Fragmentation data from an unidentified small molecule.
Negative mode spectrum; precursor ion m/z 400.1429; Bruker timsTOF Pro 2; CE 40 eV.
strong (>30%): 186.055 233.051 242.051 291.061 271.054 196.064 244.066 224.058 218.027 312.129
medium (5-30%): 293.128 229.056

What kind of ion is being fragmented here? [M-H]-. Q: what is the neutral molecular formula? C17H22F3N5OS. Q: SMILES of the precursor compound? C1CC1C(C)N(CC(F)(F)F)C(=O)Cc1c(C)nc2nc(SC)nn2c1C.
